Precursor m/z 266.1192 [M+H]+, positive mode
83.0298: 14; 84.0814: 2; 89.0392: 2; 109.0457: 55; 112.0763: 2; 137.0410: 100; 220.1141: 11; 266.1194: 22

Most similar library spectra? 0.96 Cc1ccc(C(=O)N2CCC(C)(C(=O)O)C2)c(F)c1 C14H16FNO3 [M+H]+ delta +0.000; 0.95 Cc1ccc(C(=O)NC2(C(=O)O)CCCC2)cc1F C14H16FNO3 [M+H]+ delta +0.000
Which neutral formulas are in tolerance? C14H16FNO3 (+1.9 ppm), C11H17F2NO4 (-2.4 ppm), C8H17FN5O2P (+5.8 ppm), C12H13F2N5 (-7.5 ppm), C9H19N3O4S (+8.7 ppm); 17 CHNOPSFCl formulas within 10 ppm
Predicted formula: C14H16FNO3
What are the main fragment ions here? 220.1141 C13H15FNO+, 137.0410 C8H6FO+, 109.0457 C7H6F+
Losses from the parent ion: CH2O2 (formic acid (or H2O + CO)) to 220.1141
Diagnostic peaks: 109.0457 = fluorobenzyl
Anyone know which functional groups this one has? carboxylic acid, amide, benzene ring, pyrrolidine, aryl fluoride
Structure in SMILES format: Fc1cc(C(=O)N2CCC(C)(C(=O)O)C2)ccc1C
Instrument: Bruker timsTOF Pro 2
Which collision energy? 20/40/60 eV combined
CCS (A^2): 158.7
